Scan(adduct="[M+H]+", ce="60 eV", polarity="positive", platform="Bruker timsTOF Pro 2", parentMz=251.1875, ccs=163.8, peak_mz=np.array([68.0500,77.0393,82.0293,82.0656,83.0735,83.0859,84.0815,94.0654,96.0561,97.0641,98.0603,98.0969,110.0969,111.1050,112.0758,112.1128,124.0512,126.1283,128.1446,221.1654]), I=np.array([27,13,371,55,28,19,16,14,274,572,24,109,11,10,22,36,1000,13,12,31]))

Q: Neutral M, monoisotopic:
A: 250.1794
Q: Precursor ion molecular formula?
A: C13H23N4O+
Q: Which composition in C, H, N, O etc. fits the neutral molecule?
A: C13H22N4O
Q: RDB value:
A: 5
Q: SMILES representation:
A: CC1CCN(C(=O)Cc2cnnn2C)CC1(C)C
Q: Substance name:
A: 2-(1-methyl-1H-1,2,3-triazol-5-yl)-1-(3,3,4-trimethylpiperidin-1-yl)ethan-1-one
